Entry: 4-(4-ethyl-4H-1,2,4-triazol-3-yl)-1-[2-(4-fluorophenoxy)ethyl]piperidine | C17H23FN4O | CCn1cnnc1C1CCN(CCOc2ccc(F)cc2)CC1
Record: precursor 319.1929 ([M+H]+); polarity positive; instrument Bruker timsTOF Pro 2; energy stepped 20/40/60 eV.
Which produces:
m/z 96.056 intensiteit 13 / m/z 108.081 intensiteit 12 / m/z 110.097 intensiteit 10 / m/z 111.080 intensiteit 5 / m/z 124.088 intensiteit 50 / m/z 136.088 intensiteit 6 / m/z 164.119 intensiteit 7 / m/z 220.114 intensiteit 28 / m/z 319.193 intensiteit 100
Collision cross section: 177.2
